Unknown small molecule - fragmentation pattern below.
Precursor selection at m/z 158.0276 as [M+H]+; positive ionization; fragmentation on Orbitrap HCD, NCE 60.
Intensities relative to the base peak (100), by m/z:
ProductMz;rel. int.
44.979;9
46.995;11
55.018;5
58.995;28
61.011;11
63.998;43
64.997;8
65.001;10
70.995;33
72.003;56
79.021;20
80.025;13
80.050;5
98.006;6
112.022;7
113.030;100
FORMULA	C6H7NO2S
SMILES	Cc1ncc(CC(=O)O)s1
